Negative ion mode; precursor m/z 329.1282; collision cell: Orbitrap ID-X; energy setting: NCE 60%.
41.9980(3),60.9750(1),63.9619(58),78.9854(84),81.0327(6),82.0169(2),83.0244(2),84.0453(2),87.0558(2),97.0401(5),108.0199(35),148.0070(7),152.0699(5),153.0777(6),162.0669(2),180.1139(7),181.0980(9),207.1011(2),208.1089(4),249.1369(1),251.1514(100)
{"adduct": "[M-H]-", "formula": "C13H22N4O4S", "precursor_ion": "C13H21N4O4S-", "diagnostic_ions": "41.9980 = cyanate", "smiles": "CN(CC(=O)Nc1cnn(CC2CCOCC2)c1)S(C)(=O)=O"}
